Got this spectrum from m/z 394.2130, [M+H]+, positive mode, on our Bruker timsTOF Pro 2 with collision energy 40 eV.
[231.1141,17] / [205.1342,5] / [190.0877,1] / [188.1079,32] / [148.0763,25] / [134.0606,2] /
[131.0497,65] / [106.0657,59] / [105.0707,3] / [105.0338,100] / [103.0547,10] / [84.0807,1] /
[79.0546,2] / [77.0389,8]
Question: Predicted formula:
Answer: C23H27N3O3
Question: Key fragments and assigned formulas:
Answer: 231.1141 C13H15N2O2+; 188.1079 C12H14NO+; 148.0763 C9H10NO+; 131.0497 C9H7O+; 106.0657 C7H8N+; 105.0338 C7H5O+; 103.0547 C8H7+; 77.0389 C6H5+
Question: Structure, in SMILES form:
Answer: c1ccc(C(=O)N2CCC(NC(=O)CC(NC(C)=O)c3ccccc3)CC2)cc1
